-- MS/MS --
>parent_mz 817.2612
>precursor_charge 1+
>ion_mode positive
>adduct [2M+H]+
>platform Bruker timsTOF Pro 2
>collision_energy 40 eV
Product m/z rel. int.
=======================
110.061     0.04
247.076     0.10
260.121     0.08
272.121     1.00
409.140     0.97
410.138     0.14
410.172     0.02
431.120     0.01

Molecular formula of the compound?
C18H21FN4O4S
Top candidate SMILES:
CN1C(=O)CC(CNC(=O)CS(C)(=O)=O)C1c1cnn(-c2ccc(F)cc2)c1
